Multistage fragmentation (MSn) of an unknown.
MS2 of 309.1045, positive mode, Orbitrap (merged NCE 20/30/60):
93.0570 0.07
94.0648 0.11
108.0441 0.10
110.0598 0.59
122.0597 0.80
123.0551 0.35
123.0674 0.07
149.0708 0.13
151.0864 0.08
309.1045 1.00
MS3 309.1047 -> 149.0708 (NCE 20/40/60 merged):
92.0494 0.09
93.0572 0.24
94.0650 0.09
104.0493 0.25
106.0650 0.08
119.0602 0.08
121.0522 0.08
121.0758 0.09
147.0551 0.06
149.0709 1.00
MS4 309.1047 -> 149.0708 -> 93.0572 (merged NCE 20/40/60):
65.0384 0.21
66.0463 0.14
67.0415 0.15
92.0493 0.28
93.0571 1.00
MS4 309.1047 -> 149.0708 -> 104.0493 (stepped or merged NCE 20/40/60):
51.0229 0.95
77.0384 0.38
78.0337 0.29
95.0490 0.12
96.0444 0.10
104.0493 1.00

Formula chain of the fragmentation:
C15H15F2N2O3+ -(C7H6F2O2)-> C8H9N2O+ -(C2H2NO)-> C6H7N+
C15H15F2N2O3+ -(C7H6F2O2)-> C8H9N2O+ -(CH3NO)-> C7H6N+
Precursor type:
[M+H]+
Molecular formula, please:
C15H14F2N2O3
Which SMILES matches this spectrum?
COc1ncccc1CNC(=O)COc1ccc(F)c(F)c1
Putative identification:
2-(3,4-DIFLUOROPHENOXY)-N-[(2-METHOXYPYRIDIN-3-YL)METHYL]ACETAMIDE
